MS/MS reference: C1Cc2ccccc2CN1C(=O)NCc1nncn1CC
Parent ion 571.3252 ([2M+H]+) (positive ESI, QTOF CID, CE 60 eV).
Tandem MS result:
**+++ (>30%)** 153.0768 [C6H9N4O+]
**++ (5-30%)** 134.0964 [C9H12N+] 110.0711 [C5H8N3+]
**+ (<5%)** 119.0753 160.0759 [C10H10NO+]
